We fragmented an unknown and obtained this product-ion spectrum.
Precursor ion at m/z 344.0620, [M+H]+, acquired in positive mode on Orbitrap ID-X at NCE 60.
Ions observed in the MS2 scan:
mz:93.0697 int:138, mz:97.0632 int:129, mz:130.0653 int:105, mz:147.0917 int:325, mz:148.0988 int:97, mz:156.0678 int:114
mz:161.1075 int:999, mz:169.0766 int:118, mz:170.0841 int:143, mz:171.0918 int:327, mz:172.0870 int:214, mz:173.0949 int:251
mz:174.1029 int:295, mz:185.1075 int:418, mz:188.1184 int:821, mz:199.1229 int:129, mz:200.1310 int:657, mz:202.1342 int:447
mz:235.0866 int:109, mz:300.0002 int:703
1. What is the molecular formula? C13H18IN3
2. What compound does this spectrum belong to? 3-iodo-2,5-dimethyl-7-(pentan-3-yl)pyrazolo[1,5-a]pyrimidine
3. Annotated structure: CCC(CC)c1cc(C)nc2c(I)c(C)nn12
